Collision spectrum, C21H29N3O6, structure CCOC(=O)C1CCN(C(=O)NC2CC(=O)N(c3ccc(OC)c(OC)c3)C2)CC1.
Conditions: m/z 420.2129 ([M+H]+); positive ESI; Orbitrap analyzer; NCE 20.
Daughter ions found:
DOMINANT: 220.097 [C12H14NO3+]
INTERMEDIATE: 156.102 [C8H14NO2+],158.118 [C8H16NO2+],184.097 [C9H14NO3+],201.123 [C9H17N2O3+],202.107,420.212 [C21H30N3O6+]
MINOR: 263.103 [C13H15N2O4+]
